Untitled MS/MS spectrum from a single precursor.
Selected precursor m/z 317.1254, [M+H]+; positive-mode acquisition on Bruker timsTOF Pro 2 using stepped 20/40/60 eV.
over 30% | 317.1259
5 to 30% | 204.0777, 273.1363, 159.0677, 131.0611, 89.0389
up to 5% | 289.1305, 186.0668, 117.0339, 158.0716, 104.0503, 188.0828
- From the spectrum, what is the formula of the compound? C15H16N4O4
- SMILES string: Cc1cc(C(=O)N2CCOCC2C(=O)O)ccc1-n1cncn1
